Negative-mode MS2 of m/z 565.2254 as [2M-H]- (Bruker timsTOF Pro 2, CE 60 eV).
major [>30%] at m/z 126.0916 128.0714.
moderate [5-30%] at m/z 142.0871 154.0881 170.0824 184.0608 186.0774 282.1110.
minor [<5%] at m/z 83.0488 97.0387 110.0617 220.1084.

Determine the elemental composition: C12H17N3O5
Product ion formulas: 282.1110 C12H16N3O5-, 154.0881 C8H12NO2-, 142.0871 C7H12NO2-, 128.0714 C6H10NO2-, 126.0916 C7H12NO-
Connectivity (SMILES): Cc1noc(COCC(=O)N2CCCC(C(=O)O)C2)n1
